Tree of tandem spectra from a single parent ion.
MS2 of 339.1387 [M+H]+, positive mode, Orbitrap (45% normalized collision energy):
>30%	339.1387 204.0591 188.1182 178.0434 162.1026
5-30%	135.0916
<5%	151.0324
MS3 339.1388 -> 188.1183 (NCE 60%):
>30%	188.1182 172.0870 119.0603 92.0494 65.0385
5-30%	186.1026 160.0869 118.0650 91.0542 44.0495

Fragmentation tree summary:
C17H19N6S+ -(C6H5N3S)-> C11H14N3+
formula: C17H18N6S
smiles: c1cc2sc(N3CCN(c4ncnc5c4CCC5)CC3)nc2cn1
